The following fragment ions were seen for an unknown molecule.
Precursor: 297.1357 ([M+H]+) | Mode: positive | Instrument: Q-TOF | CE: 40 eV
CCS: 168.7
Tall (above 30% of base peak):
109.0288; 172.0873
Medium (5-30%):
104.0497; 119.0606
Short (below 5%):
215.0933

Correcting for [M+H]+, the parent compound comes out at 297.1357 - 1.0073 = 296.1284 Da.
The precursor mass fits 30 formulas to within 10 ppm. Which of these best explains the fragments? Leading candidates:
C14H21N2O3P -1.9 ppm, 100%
C15H21ClN2O2 -2.5 ppm, 100%
C16H16N4O2 +3.7 ppm, 100%
C11H17ClN8 +6.6 ppm, 100%
Coverage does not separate C16H16N4O2 from C11H17ClN8; the formula is C16H16N4O2 (+3.7 ppm, RDBE 11).
Annotated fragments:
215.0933 C11H11N4O+, loss of C5H6O
172.0873 C10H10N3+, loss of C6H7NO2
109.0288 C6H5O2+, loss of C10H12N4
104.0497 C7H6N+, loss of C9H11N3O2
Fragment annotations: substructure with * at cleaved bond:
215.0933 *C(=O)NCCc1nc(-c2ccccc2)n[nH]1
172.0873 *CCc1nc(-c2ccccc2)n[nH]1
109.0288 *C(=O)c1occc1C
Pretty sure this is 3-methyl-N-[2-(3-phenyl-1H-1,2,4-triazol-5-yl)ethyl]furan-2-carboxamide, C16H16N4O2, SMILES Cc1ccoc1C(=O)NCCc1nc(-c2ccccc2)n[nH]1.
